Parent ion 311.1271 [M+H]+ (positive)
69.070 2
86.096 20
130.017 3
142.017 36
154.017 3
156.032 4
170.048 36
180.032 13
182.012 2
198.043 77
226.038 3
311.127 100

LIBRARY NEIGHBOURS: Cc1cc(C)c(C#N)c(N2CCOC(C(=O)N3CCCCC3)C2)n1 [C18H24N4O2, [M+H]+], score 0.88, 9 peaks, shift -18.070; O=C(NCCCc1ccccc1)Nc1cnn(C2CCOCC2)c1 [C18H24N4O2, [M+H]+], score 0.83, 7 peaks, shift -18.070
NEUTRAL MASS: 310.1197
FORMULA: C14H19ClN4O2
PRECURSOR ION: C14H20ClN4O2+
FRAGMENTS: 226.038 C9H9ClN3O2+, 198.043 C8H9ClN3O+, 180.032 C8H7ClN3+, 170.048 C7H9ClN3+, 156.032 C6H7ClN3+, 154.017 C6H5ClN3+, 142.017 C5H5ClN3+, 86.096 C5H12N+
NEUTRAL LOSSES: C5H11N (piperidine) to 226.038
SMILES: O=C(C1CN(c2ncc(Cl)cn2)CCO1)N1CCCCC1
INSTRUMENT: Orbitrap ID-X
COLLISION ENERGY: stepped or merged NCE 20/45/60
